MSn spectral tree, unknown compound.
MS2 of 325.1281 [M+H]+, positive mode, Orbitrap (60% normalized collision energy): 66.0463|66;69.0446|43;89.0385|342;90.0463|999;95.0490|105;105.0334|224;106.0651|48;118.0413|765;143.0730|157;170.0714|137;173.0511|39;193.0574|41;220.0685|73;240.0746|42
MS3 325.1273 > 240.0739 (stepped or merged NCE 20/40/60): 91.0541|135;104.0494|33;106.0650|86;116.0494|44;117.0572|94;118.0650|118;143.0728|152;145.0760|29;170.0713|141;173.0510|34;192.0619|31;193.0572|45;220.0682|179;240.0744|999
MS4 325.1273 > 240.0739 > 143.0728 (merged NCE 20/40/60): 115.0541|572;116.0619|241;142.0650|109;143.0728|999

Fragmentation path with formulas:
C15H16F3N4O+ -(C4H7NO)-> C11H9F3N3+ -(CF3N2)-> C10H9N+
Deduce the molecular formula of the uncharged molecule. C15H15F3N4O
Best-matching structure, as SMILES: Nc1cn(Cc2ccc(C(=O)NC3CC3)cc2)nc1C(F)(F)F
